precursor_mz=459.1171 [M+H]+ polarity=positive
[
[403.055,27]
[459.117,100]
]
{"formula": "C21H22N4O4S2", "groups": "sulfone, alcohol, aniline nitrogen, benzene ring, thiazole, pyrimidine", "smiles": "c12cc(S(=O)(=O)C(C)(C)C)c(OCCO)cc1ncnc2Nc1ccc2scnc2c1", "name": "RIP2 kinase inhibitor 1", "instrument": "Orbitrap ID-X", "collision_energy": "NCE 15"}
